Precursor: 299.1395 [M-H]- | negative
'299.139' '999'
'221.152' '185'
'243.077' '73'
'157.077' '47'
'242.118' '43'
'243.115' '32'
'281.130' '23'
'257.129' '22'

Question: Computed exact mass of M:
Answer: 300.1465
Question: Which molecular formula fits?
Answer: C12H21ClN6O
Question: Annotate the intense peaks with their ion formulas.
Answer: 243.115 C9H16ClN6-; 243.077 C8H12ClN6O-; 242.118 C10H17ClN5-; 221.152 C10H17N6-
Question: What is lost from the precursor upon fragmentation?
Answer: C4H8 (butene) to 243.077
Question: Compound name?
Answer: Acetic acid N'-butyl-N'-(4-chloro-6-isopropylamino-[1,3,5]triazin-2-yl)-hydrazide
Question: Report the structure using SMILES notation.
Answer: N(c1nc(Cl)nc(N(CCCC)NC(C)=O)n1)C(C)C
Question: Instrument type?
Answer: Orbitrap ID-X
Question: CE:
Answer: NCE 20
